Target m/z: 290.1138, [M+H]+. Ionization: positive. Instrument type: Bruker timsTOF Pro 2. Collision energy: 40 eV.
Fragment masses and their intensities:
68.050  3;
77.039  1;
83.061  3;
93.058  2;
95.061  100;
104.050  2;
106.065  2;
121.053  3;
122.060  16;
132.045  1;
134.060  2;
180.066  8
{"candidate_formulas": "C14H15N3O4 (+0.9 ppm), C12H20FN3S2 (-6.0 ppm), C8H17F2N3O6 (-7.0 ppm), C8H20ClN3O6 (+8.5 ppm); 32 CHNOPSFCl formulas within 10 ppm", "formula": "C14H15N3O4", "precursor_ion": "C14H16N3O4+", "fragments": "180.066 C9H10NO3+, 122.060 C7H8NO+, 95.061 C5H7N2+", "smiles": "Cc1cnn(CC(=O)Nc2cccc(OCC(=O)O)c2)c1"}
